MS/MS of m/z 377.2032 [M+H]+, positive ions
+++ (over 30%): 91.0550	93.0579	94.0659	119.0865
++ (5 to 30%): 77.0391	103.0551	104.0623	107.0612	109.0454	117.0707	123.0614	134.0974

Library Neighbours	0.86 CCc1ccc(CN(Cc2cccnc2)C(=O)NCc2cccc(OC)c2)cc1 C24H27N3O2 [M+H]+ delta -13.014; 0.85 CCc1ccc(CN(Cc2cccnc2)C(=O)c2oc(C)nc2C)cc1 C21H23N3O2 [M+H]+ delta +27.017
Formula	C24H25FN2O
Smiles	CCc1ccc(CN(Cc2cccnc2)C(=O)CCc2ccccc2F)cc1
Instrument	Bruker timsTOF Pro 2
Collision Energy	60 eV
Ccs	185.4
